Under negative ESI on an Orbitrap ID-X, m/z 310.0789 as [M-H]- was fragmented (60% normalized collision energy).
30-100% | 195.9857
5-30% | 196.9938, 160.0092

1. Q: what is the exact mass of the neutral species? 311.0859
2. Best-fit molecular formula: C14H18ClN3OS
3. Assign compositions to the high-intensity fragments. 196.9938 C8H6ClN2S-
4. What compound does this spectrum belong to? 6-chloro-4-methyl-N-(2-morpholinoethyl)benzo[d]thiazol-2-amine
5. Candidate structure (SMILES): Cc1cc(Cl)cc2sc(NCCN3CCOCC3)nc12
